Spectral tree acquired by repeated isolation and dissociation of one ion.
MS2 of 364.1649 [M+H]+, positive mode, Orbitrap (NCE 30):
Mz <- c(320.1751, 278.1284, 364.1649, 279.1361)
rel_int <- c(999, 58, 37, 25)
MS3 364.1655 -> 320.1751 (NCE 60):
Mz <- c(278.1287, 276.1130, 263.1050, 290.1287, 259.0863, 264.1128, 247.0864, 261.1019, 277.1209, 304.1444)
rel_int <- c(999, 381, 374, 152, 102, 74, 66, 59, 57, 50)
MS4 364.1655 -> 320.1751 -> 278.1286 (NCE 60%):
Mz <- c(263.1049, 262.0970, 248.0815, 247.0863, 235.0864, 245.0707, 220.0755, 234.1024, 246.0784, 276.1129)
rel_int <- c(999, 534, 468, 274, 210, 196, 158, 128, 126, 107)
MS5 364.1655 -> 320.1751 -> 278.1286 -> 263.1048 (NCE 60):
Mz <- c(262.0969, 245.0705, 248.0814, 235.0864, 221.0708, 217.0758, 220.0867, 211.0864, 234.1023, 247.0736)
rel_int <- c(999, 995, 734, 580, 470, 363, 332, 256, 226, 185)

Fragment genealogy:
C21H22N3O3+ -(CO2)-> C20H22N3O+ -(C3H6)-> C17H16N3O+ -(CH3)-> C16H13N3O+
Molecular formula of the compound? C21H21N3O3. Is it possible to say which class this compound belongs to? Quinolines and derivatives / Quinoline carboxylic acids. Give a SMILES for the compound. c1c(-c2ccc3c(=O)c(C(=O)O)cn(C4CC4)c3c2C)cnc(NC)c1C. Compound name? Ozenoxacin.
